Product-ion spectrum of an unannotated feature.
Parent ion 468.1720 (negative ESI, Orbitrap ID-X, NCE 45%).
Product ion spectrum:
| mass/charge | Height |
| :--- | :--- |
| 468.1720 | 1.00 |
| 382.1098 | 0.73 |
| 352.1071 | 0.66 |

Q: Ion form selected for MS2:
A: [M-H]-
Q: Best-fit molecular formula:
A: C23H25ClFN7O
Q: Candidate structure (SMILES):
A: c1(C)cc(Nc2cc(CN3CCOCC3)c3nc(C)c(Cc4ccc(Cl)cc4F)n3n2)n[nH]1
Q: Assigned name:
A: Gandotinib
